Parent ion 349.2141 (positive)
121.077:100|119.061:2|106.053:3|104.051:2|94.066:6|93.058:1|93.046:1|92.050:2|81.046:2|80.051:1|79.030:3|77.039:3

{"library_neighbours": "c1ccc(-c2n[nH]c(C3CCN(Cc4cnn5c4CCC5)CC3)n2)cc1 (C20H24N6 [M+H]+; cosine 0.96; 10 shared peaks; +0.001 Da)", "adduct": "[M+H]+", "neutral_mass": "348.2062", "candidate_formulas": "C20H24N6 (+1.7 ppm), C12H28N8O2S (+3.5 ppm), C24H28O2 (-6.0 ppm), C14H29ClN6O2 (+8.0 ppm), C18H34Cl2N2 (-8.8 ppm); 32 CHNOPSFCl formulas within 10 ppm", "formula": "C20H24N6", "groups": "tertiary amine, benzene ring, piperidine, pyrazole", "smiles": "c1ccc(-c2nc(C3CCCN(Cc4cnn5c4CCC5)C3)n[nH]2)cc1", "instrument": "Bruker timsTOF Pro 2", "collision_energy": "60 eV", "ccs": "194.4"}
